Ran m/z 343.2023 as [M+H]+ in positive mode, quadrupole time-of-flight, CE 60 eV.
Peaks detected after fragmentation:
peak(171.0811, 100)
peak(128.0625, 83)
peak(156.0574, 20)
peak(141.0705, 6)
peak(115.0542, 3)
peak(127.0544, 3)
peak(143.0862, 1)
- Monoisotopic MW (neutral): 342.1943
- Looking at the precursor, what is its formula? C20H27N2O3+
- Main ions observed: 171.0811 C12H11O+, 156.0574 C11H8O+, 141.0705 C11H9+, 128.0625 C10H8+
- Composition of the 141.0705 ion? C11H9+
- Name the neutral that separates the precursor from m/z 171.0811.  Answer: C8H16N2O2
- Elemental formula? C20H26N2O3
- DBE: 9
- Which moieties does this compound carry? methoxy, urea, benzene ring
- Structure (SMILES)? COc1ccc2cc(CN(C)C(=O)NC(C)C3CCCO3)ccc2c1
- Which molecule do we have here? 1-[(6-methoxynaphthalen-2-yl)methyl]-1-methyl-3-[1-(oxolan-2-yl)ethyl]urea
